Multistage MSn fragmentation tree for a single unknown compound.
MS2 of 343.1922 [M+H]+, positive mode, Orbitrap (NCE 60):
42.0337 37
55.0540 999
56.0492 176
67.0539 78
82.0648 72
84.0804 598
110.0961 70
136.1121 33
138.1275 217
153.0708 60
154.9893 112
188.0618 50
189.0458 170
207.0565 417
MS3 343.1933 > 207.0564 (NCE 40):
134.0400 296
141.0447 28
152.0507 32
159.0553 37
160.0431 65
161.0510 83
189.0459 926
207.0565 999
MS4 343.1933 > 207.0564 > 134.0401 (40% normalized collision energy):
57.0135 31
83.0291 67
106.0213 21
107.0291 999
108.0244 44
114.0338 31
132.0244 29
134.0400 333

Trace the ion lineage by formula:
C19H24FN4O+ -(C6H17FN2)-> C13H7N2O+
formula	C19H23FN4O
smiles	n1(-c2ccc(F)cc2)ccc(C(=O)NC2CCN(CC3CC3)CC2)n1
